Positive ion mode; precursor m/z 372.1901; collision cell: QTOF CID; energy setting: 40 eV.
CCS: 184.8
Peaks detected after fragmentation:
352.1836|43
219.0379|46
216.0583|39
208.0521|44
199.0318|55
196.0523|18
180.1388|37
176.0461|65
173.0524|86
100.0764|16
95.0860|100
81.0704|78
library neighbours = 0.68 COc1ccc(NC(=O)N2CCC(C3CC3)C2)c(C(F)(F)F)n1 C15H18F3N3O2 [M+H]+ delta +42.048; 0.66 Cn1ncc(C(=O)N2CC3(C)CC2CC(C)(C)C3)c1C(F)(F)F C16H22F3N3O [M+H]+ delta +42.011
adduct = [M+H]+
neutral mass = 371.1821
formula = C18H24F3N3O2
rdbe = 7
smiles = COc1ccc(NC(=O)N2CCCC2C2CCCCC2)c(C(F)(F)F)n1
